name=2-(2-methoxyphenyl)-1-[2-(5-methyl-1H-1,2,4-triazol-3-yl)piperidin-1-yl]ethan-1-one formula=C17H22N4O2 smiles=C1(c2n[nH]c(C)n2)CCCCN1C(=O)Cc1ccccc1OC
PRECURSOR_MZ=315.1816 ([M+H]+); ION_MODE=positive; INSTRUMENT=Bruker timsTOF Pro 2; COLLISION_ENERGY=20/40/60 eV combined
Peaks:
84.0564 (250), 84.0815 (216), 91.0550 (205), 121.0658 (157), 150.1037 (55), 167.1308 (999), 315.1826 (168)
